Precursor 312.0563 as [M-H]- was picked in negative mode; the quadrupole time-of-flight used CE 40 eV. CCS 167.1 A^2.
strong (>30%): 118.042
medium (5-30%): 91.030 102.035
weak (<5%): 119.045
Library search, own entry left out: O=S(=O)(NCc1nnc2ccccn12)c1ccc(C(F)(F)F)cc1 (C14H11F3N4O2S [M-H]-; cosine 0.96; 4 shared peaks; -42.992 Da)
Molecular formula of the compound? C14H11N5O2S
Fragment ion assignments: 118.042 C6H4N3-, 102.035 C7H4N-
Propose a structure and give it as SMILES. O=S(=O)(NCc1nnc2ccccn12)c1ccccc1C#N
